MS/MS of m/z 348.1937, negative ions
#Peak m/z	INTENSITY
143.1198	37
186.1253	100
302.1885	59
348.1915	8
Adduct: [M+HCOO]-
Candidate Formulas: C17H25N3O2 (+2.7 ppm), C15H30NO3P (-2.7 ppm), C12H25F4N3O (+7.0 ppm), C12H23F2N7 (-9.2 ppm); 10 CHNOPSFCl formulas within 10 ppm
Formula: C17H25N3O2
Precursor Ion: C18H26N3O4-
Smiles: c12ccccc1CC(NC(=O)NCCNC(=O)C(C)(C)C)C2
Instrument: Bruker timsTOF Pro 2
Collision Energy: 20 eV
Ccs: 192.2
